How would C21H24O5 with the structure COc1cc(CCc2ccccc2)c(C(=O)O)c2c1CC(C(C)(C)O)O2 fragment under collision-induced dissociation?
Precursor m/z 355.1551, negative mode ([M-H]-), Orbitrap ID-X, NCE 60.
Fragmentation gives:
(239.1066) 4 C16H15O2-
(237.0911) 50 C16H13O2-
(235.0754) 4 C16H11O2-
(226.0992) 25 C15H14O2-
(225.0914) 21 C15H13O2-
(207.1020) 8 C12H15O3-
(192.0788) 36 C11H12O3-
(165.0194) 5 C8H5O4-
(161.0609) 4 C10H9O2-
(161.0244) 4 C9H5O3-
(147.0450) 7 C9H7O2-
(146.0373) 8 C9H6O2-
(137.0243) 10 C7H5O3-
(135.0451) 100 C8H7O2-
(134.0372) 21 C8H6O2-
(123.0087) 9
(119.0502) 4 C8H7O-
(107.0501) 34 C7H7O-
(95.0138) 4
(71.0500) 6 C4H7O-
